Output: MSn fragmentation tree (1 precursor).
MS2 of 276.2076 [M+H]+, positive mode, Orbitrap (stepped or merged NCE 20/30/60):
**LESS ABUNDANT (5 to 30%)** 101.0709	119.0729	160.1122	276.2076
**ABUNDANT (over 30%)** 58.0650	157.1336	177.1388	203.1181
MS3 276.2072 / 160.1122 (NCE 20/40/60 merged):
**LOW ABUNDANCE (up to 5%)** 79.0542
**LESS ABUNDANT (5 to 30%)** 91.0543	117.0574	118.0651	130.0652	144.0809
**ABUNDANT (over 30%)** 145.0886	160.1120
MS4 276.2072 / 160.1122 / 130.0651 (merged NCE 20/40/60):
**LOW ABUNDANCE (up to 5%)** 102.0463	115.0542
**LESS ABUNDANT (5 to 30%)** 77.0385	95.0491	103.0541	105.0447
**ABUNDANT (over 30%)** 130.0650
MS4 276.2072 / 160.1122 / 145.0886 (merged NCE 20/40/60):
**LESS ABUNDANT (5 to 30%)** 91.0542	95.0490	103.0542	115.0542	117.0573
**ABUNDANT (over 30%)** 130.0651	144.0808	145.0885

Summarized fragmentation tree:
C16H26N3O+, minus C5H12N2O gives C11H14N+, minus C2H6 gives C9H8N+
C16H26N3O+, minus C5H12N2O gives C11H14N+, minus CH3 gives C10H11N+
formula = C16H25N3O
smiles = CCC(C)NC(=O)NCC(C)N1CCc2ccccc21
